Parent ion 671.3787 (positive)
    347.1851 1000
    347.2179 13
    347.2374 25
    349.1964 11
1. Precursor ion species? [2M+Na]+
2. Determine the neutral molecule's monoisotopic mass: 324.1950
3. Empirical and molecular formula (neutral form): C19H24N4O
4. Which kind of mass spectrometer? Bruker timsTOF Pro 2
5. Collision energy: 20 eV
6. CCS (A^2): 275.1
